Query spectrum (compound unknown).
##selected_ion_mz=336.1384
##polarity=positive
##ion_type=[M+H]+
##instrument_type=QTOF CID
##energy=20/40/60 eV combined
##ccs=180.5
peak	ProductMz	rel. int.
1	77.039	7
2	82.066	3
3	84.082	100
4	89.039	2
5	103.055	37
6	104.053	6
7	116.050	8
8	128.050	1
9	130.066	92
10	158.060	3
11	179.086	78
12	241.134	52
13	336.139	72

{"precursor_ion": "C16H22N3O3S+", "formula": "C16H21N3O3S", "smiles": "CS(=O)(=O)NC1CCN(C(=O)CCc2ccc(C#N)cc2)CC1", "name": "N-{1-[3-(4-cyanophenyl)propanoyl]piperidin-4-yl}methanesulfonamide"}
